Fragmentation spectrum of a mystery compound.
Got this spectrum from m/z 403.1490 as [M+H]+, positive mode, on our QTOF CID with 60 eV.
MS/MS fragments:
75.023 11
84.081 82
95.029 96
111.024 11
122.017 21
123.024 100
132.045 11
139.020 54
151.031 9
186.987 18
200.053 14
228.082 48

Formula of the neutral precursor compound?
C21H23FN2O3S
Molecular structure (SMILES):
O=C(c1ccc(F)c(S(=O)(=O)N2CCCCC2)c1)N1CCCc2ccccc21
